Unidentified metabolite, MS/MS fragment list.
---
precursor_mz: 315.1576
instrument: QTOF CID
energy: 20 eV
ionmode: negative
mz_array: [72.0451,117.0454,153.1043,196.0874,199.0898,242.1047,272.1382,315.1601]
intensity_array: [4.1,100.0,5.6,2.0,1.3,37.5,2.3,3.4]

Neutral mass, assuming [M-H]-: 315.1576 + 1.0073 = 316.1649 Da.
Against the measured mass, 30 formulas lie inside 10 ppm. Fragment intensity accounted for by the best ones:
C15H20N6O2 +0.3 ppm, 100%
C10H21ClN10 +3.0 ppm, 95%
C13H25N4O3P -4.9 ppm, 99%
C13H19F3N6 +8.1 ppm, 94%
C15H25FN2O2S +8.9 ppm, 99%
The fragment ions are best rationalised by C15H20N6O2 (delta +0.3 ppm, RDBE 9).
Explaining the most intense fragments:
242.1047 C12H12N5O-, loss of C3H7NO
153.1043 C8H13N2O-, loss of C7H6N4O
72.0451 C3H6NO-, loss of C12H13N5O
Result: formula C15H20N6O2, SMILES CNC(=O)CC1(O)CCCN(c2nnnn2-c2ccccc2)C1
